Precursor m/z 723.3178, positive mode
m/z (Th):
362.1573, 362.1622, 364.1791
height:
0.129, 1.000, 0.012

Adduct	[2M+H]+
Formula	C20H19N5O2
Fragments	362.1622 C20H20N5O2+
Instrument	Bruker timsTOF Pro 2
Collision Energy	20 eV
Ccs	270.0
